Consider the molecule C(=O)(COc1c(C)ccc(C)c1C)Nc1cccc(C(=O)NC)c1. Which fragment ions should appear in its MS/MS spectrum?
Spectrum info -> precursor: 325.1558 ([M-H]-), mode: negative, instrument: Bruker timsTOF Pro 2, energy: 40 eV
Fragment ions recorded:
**major (over 30%)** 135.082
**moderate (5 to 30%)** 267.151, 189.067
**minor (up to 5%)** 210.128
